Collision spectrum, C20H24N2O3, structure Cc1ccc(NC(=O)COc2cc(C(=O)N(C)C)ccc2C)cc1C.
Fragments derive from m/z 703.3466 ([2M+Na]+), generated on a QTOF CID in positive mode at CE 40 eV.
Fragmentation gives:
+++ over 30%: [363.1680]
++ 5 to 30%: [163.1119]
+ up to 5%: [158.1178 / 255.1708]
CCS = 256.7
